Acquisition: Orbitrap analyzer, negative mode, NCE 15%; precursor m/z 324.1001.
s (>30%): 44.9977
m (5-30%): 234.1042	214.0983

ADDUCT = [M+HCOO]-
CANDIDATE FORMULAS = C13H14FN3O3 (-0.1 ppm), C10H19Cl2N5 (+0.5 ppm), C10H18ClF4NO (+2.1 ppm), C10H15F2N3O4 (-4.2 ppm), C8H18ClN7S (-5.0 ppm); 15 CHNOPSFCl formulas within 5 ppm
FORMULA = C13H14FN3O3
FRAGMENTS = 234.1042 C12H13FN3O-; 214.0983 C12H12N3O-
SMILES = o1nc(Cc2ccc(F)cc2)n(CC(=O)N(C)C)c1=O
